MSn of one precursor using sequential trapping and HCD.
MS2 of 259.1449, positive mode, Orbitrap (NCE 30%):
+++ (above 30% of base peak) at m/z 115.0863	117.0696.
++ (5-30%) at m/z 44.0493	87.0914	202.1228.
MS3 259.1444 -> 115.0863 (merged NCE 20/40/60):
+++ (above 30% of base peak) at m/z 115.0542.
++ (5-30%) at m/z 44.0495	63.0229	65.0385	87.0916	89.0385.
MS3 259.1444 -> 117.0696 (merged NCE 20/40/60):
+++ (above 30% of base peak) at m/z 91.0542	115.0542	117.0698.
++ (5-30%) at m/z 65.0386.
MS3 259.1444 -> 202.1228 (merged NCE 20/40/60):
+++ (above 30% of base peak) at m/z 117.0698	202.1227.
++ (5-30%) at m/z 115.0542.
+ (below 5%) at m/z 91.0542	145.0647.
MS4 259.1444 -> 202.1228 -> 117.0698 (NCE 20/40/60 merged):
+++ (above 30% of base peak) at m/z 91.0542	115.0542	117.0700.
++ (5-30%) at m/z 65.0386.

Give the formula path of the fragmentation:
C15H19N2O2+ -(C10H8O)-> C5H11N2O+
C15H19N2O2+ -(C6H10N2O2)-> C9H9+
C15H19N2O2+ -(C2H3NO)-> C13H16NO+ -(C4H7NO)-> C9H9+
1. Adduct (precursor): [M+H]+
2. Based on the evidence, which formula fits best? C15H18N2O2
3. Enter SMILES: O=C1CN(C(=O)C2Cc3ccccc3C2)CCCN1
